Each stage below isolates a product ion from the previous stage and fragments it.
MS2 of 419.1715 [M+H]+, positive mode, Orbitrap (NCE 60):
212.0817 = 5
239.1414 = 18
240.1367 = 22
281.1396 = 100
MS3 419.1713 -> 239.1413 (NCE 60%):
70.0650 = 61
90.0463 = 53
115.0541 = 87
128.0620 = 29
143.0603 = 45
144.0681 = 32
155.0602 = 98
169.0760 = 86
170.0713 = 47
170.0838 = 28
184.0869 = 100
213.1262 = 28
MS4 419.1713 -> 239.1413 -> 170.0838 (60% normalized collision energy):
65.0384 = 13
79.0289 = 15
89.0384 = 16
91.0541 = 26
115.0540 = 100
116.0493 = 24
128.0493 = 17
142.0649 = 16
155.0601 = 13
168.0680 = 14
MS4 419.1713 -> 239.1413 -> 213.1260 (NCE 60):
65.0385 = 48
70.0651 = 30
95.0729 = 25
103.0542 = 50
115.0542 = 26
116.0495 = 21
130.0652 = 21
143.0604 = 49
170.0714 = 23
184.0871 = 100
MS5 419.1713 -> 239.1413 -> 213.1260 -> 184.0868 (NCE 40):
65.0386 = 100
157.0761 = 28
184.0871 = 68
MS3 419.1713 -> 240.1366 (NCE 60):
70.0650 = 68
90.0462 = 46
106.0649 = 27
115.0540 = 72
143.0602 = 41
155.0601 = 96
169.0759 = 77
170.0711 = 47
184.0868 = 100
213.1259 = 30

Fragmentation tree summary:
C23H23N4O4+ -(C9H7O4)-> C14H16N4+
Proposed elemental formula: C23H22N4O4
Any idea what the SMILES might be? O=C(COc1ccc2c(c1)OCO2)Nc1ccc(-c2ccc(N3CCCC3)nn2)cc1
